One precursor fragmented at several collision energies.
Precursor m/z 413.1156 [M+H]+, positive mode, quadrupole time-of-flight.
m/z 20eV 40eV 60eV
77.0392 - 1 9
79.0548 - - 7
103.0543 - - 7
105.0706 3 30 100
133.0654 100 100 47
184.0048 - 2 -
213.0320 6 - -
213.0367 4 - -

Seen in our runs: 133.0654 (C9H9O+) tops the low-energy scan, 105.0706 (C8H9+) tops the high-energy scan.
fragments: 133.0654 C9H9O+; 105.0706 C8H9+
formula: C21H20N2O5S
smiles: O=C(NC1CCOc2ccccc21)c1cccc(S(=O)(=O)NCc2ccco2)c1
